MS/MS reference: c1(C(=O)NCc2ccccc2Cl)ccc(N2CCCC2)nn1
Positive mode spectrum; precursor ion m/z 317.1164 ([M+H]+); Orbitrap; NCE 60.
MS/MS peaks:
m/z 70.0647 : 0.191 | 72.0803 : 0.022 | 81.0443 : 0.104 | 95.0599 : 0.068 | 108.0551 : 0.032 | 120.0803 : 0.182 | 122.0708 : 0.051 | 125.0147 : 1.000 | 131.0599 : 0.044 | 148.0751 : 0.117 | 150.1021 : 0.102 | 151.1098 : 0.033 | 176.0815 : 0.024 | 194.0920 : 0.087 | 317.1161 : 0.059
